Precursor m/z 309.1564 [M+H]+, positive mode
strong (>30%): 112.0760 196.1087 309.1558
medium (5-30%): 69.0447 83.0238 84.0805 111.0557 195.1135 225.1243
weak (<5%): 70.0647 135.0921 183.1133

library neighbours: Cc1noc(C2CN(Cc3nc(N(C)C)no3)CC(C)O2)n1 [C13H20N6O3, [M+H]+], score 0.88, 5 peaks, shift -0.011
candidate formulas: C11H21FN4O5 (-1.5 ppm), C14H20N4O4 (+2.2 ppm), C15H16N8 (-2.2 ppm), C12H25N2O5P (-3.2 ppm), C11H24N4O4S (-8.8 ppm); 24 CHNOPSFCl formulas within 10 ppm
formula: C14H20N4O4
fragments: 225.1243 C11H17N2O3+; 196.1087 C9H14N3O2+; 195.1135 C10H15N2O2+; 112.0760 C6H10NO+; 69.0447 C3H5N2+
smiles: COCc1cc(CN2CC(C)OC(c3nc(C)no3)C2)no1
instrument: Bruker timsTOF Pro 2
collision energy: 20/40/60 eV combined
ccs: 179.6
